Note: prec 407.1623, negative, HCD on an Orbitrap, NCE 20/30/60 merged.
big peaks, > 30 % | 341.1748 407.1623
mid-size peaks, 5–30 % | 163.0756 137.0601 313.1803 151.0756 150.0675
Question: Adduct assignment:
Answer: [M+Cl]-
Question: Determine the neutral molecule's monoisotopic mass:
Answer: 372.1937
Question: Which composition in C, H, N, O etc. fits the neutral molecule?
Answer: C22H28O5
Question: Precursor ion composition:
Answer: C22H28ClO5-
Question: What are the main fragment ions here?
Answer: 341.1748 C21H25O4-; 313.1803 C20H25O3-; 163.0756 C10H11O2-; 151.0756 C9H11O2-; 137.0601 C8H9O2-
Question: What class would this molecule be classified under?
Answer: Steroids and steroid derivatives / Hydroxysteroids
Question: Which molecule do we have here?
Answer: meprednisone
Question: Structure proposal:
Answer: CC1CC2C3CCC4=CC(=O)C=CC4(C)C3C(=O)CC2(C)C1(O)C(=O)CO
